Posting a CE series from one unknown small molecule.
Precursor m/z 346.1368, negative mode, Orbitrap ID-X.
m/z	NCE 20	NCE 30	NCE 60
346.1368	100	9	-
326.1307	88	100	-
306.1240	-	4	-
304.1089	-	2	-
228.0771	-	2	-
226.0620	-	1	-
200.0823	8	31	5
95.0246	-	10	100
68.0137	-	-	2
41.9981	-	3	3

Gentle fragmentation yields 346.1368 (C18H18F2N3O2-) as the main ion, while stronger fragmentation makes 95.0246 (C4H3N2O-) the main ion.
Precursor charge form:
[M-H]-
Give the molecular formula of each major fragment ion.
326.1307 C18H17FN3O2-; 200.0823 C11H10N3O-; 95.0246 C4H3N2O-
Which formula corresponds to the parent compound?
C18H19F2N3O2
Write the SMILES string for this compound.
O=C(Nc1cccc(Cn2cccnc2=O)c1)C1CCCC(F)(F)C1
